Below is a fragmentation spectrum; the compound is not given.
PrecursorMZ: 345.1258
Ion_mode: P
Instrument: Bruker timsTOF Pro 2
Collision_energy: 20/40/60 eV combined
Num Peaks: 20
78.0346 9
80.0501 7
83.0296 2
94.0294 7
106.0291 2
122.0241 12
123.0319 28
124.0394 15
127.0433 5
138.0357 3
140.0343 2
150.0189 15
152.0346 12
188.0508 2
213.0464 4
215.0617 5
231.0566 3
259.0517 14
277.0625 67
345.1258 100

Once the [M+H]+ adduct is accounted for, M = 345.1258 - 1.0073 = 344.1185 Da.
81 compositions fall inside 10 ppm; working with C18H17FN2O4 (+3.7 ppm; RDBE 11).
Product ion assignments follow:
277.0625 C13H10FN2O4+, loss of C5H8
259.0517 C13H8FN2O3+, loss of C5H10O
215.0617 C12H8FN2O+, loss of C6H10O3
152.0346 C7H6NO3+, loss of C11H12FNO
150.0189 C7H4NO3+, loss of C11H14FNO
127.0433 C6H6FNO+, loss of C12H12NO3
124.0394 C6H6NO2+, loss of C12H12FNO2
123.0319 C6H5NO2+, loss of C12H13FNO2
122.0241 C6H4NO2+, loss of C12H14FNO2
Matched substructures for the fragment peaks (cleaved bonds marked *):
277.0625 *Oc1cc(F)ccc1NC(=O)c1cncc(C(=O)O)c1
259.0517 *c1cc(F)ccc1NC(=O)c1cncc(C(=O)O)c1
215.0617 *c1cncc(C(=O)Nc2ccc(F)cc2*)c1
152.0346 *C(=O)c1cncc(C(=O)O)c1
Solution: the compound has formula C18H17FN2O4 and SMILES C1CCC(Oc2cc(F)ccc2NC(=O)c2cncc(C(=O)O)c2)C1.
